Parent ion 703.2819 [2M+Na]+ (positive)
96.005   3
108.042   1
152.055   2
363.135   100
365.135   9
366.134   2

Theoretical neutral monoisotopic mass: 340.1457
Anyone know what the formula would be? C16H24N2O4S
Identify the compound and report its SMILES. Cc1c(C)c(C)c(S(=O)(=O)N2CCOC(C(N)=O)C2)c(C)c1C
Instrument: Bruker timsTOF Pro 2
Which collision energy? 60 eV
Collision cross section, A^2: 258.9
